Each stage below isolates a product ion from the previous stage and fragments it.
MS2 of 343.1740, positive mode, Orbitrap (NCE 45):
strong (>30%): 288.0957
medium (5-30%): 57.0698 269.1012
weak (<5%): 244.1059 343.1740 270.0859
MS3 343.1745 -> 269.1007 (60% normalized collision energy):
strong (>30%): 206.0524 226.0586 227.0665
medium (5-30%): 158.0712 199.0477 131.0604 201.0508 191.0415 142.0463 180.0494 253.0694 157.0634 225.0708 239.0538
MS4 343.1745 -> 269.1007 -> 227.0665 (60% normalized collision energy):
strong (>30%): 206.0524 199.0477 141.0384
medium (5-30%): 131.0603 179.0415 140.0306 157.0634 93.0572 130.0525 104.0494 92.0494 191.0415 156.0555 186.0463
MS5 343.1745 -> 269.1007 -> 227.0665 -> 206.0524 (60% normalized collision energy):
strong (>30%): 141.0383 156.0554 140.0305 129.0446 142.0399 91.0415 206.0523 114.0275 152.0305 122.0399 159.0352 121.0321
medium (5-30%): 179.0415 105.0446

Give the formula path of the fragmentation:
C16H22F3N4O+ -(C4H10O)-> C12H12F3N4+ -(C2H4N)-> C10H8F3N3+ -(FH2)-> C10H6F2N3+
- What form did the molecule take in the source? [M+H]+
- Which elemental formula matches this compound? C16H21F3N4O
- Compound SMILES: CC(C)(C)c1cc(C(F)(F)F)n2nc(C(=O)NCC(C)C)cc2n1
- Which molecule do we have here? 5-tert-butyl-N-(2-methylpropyl)-7-(trifluoromethyl)pyrazolo[1,5-a]pyrimidine-2-carboxamide
